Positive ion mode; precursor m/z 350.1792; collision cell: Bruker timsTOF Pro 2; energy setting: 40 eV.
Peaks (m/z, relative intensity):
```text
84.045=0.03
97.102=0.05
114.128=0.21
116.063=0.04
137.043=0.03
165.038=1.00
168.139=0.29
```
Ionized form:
[M+H]+
Major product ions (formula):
168.139 C10H18NO+, 165.038 C9H9OS+, 114.128 C7H16N+
Which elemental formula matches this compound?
C19H27NO3S
Proposed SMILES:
C1CCN(C(=O)CCS(=O)(=O)c2ccc3c(c2)CCC3)C1C(C)C
